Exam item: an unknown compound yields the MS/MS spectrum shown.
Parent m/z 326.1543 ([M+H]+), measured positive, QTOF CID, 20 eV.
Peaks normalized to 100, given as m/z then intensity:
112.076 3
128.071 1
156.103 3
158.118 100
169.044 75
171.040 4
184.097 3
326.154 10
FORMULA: C15H23N3O3S
RDBE: 6
GROUPS: ester; urea; piperidine; thiazole
SMILES: CCCc1csc(NC(=O)N2CCC(C(=O)OCC)CC2)n1
